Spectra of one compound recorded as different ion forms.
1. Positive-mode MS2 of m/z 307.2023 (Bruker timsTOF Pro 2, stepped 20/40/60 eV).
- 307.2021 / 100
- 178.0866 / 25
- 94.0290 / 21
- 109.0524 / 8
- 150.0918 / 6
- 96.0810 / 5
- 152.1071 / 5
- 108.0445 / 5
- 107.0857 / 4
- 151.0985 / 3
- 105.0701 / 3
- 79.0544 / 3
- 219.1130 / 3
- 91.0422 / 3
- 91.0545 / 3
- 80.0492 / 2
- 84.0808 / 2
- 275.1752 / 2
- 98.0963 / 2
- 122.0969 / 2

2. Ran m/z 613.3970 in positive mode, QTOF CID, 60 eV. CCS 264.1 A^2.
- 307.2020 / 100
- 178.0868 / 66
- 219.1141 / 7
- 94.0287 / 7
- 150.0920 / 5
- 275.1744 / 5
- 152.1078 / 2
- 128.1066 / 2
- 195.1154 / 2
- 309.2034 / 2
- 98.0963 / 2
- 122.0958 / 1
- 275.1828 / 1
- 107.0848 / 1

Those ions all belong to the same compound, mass 306.1950 from 307.2023 as [M+H]+, 306.1949 from 613.3970 as [2M+H]+.
Q: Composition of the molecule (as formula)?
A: C17H26N2O3
Q: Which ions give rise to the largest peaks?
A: from the [2M+H]+ precursor, 307.2020 C17H27N2O3+; 219.1141 C12H15N2O2+; 178.0868 C10H12NO2+; 150.0920 C9H12NO+; 94.0287 C5H4NO+
Q: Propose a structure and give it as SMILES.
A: COCC1CCN(C(=O)c2cc(O)nc(CC(C)C)c2)CC1
Q: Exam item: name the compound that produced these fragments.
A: 4-[4-(methoxymethyl)piperidine-1-carbonyl]-6-(2-methylpropyl)pyridin-2-ol
